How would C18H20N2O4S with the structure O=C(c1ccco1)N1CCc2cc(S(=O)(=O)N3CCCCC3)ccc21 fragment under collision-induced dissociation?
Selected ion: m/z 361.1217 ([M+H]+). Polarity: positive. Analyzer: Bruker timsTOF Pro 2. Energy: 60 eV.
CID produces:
abundant [>30%]: 95.0129 [C5H3O2+]. less abundant [5-30%]: 91.0544 [C7H7+]	128.0623	212.0716 [C13H10NO2+]. low abundance [<5%]: 84.0808 [C5H10N+]	127.0544	129.0698	154.0660 [C11H8N+]	155.0725	156.0808 [C11H10N+]	211.0630 [C13H9NO2+].
CCS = 185.5
